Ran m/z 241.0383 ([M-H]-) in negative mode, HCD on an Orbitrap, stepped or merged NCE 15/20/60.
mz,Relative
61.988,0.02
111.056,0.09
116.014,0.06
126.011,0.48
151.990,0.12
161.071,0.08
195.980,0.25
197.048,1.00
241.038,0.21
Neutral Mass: 242.0458
Precursor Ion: C10H10ClN2O3-
Fragments: 197.048 C9H10ClN2O-, 195.980 C8H3ClNO3-, 126.011 C6H5ClN-
Neutral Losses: CO2 (carbon dioxide) to 197.048, C2H7N (dimethylamine or ethylamine) to 195.980
Formula: C10H11ClN2O3
Rdbe: 6
Groups: carboxylic acid; urea; benzene ring; aryl chloride
Smiles: CN(C)C(=O)Nc1ccc(Cl)c(C(=O)O)c1
